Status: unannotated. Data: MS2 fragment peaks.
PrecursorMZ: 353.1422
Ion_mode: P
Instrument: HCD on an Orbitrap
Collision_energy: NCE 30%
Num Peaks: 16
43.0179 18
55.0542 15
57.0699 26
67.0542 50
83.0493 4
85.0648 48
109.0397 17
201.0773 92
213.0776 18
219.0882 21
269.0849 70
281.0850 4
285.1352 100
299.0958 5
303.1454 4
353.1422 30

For [M+H]+ the neutral molecule weighs 353.1422 - 1.0073 = 352.1349.
Of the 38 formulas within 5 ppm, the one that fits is C16H18F2N4O3 (+0.6 ppm, RDBE 9).
Going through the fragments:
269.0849 C11H11F2N4O2+, loss of C5H8O
201.0773 C10H9N4O+, loss of C6H10F2O2
85.0648 C5H9O+, loss of C11H10F2N4O2
67.0542 C5H7+, loss of C11H12F2N4O3
57.0699 C4H9+, loss of C12H10F2N4O3; butyl cation
It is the C16H18F2N4O3 compound drawn as Cc1c(C(=O)Nc2ccc(OC(F)F)nc2)cnn1C1CCOCC1.
